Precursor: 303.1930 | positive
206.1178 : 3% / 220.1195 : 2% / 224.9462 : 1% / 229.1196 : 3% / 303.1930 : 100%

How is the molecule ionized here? [M+H]+. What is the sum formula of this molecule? C15H22N6O. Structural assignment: CC(C)CNC(=O)c1nc(N2CCCC2)c2cnn(C)c2n1. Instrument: Orbitrap ID-X. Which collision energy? 20% (normalized).
